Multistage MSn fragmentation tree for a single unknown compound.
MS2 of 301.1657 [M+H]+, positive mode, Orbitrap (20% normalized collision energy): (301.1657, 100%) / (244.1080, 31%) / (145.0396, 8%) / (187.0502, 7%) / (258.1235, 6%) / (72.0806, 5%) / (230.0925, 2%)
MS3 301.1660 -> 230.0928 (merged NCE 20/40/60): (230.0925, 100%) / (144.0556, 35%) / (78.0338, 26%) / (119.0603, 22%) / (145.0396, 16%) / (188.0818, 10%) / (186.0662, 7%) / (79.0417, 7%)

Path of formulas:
C16H21N4O2+ -(C4H9N)-> C12H12N3O2+
formula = C16H20N4O2
smiles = Cc1onc(-c2cccnc2)c1C(=O)N1CCCN(C)CC1
